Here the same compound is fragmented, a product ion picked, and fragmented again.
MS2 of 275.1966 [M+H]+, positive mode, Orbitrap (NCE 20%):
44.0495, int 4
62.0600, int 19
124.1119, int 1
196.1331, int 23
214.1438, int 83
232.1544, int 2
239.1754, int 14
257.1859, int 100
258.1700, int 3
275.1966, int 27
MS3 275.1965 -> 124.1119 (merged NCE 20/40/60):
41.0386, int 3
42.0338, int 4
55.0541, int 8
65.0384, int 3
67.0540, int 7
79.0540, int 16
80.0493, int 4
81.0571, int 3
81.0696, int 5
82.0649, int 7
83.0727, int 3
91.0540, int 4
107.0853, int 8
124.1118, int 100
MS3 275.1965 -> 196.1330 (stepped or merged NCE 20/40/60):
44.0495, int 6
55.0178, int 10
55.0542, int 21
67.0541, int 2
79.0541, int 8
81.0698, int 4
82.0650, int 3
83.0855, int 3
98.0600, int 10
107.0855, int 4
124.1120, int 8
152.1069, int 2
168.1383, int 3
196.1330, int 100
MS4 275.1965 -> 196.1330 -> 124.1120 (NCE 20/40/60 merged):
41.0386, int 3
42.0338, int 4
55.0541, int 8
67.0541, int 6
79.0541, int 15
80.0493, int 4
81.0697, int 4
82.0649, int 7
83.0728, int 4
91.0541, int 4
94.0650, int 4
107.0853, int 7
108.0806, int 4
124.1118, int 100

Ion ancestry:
C13H27N2O4+ -(C5H13NO4)-> C8H14N+
C13H27N2O4+ -(C2H9NO2)-> C11H18NO2+ -(C3H4O2)-> C8H14N+
Formula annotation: C13H26N2O4
What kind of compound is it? Organonitrogen compounds / Amines
Output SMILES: O=C(CCCCCCCC(=O)NCCO)NCCO
Name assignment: Adelmidrol
